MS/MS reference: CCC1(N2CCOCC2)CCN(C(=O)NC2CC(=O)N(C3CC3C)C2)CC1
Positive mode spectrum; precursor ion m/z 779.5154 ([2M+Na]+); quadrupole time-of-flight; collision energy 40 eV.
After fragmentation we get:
{"ions": [[203.079,0.26,"C9H12N2NaO2+"],[204.076,0.03],[221.164,0.08,"C13H21N2O+"],[401.253,1.00,"C20H34N4NaO3+"]]}
